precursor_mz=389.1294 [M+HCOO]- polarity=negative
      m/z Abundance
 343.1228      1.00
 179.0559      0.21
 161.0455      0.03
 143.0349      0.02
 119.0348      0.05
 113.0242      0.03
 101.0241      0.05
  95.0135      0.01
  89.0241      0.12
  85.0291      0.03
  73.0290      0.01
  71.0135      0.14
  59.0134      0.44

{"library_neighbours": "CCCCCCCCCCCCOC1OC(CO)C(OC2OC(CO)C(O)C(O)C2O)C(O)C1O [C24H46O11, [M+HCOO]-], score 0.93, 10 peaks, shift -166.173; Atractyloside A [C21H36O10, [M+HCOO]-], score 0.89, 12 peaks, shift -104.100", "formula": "C12H24O11", "diagnostic_ions": "113.0242 = hexuronic-acid or hexose ring fragment; 59.0134 = acetate or sugar cross-ring ion", "class": "Fatty acyl glycosides", "np_class": "Carbohydrates; Saccharides; Disaccharides", "smiles": "OCC(O)C(O)C(OC1OC(CO)C(O)C(O)C1O)C(O)CO", "instrument": "Orbitrap ID-X, MSn scans merged into one pseudo-MS2", "collision_energy": "merged NCE 15/20/40/60"}
